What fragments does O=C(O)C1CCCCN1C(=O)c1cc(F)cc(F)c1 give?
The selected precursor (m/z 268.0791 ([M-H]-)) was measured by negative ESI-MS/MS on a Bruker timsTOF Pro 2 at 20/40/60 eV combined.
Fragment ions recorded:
mz,intensity
73.0090,16
93.0150,60
110.0615,11
113.0214,100
196.0946,6
204.0829,16
224.0899,6
268.0793,32
Collision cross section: 158.7
